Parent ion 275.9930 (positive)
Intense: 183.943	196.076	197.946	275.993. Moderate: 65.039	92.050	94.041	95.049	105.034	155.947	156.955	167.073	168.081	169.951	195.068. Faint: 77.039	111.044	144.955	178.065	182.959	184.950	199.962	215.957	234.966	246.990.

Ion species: [M+H]+
Give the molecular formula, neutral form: C13H9NOSe
What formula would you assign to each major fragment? 199.962 C7H6NOSe+; 197.946 C7H4NOSe+; 169.951 C6H4NSe+
Are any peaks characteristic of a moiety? 77.039 = phenyl
Superclass/class: Benzenoids / Benzene and substituted derivatives
What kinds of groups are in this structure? benzene ring
Deduced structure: O=c1c2ccccc2[se]n1-c1ccccc1
Name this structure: ebselen
Instrument: Orbitrap ID-X
Energy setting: NCE 45%
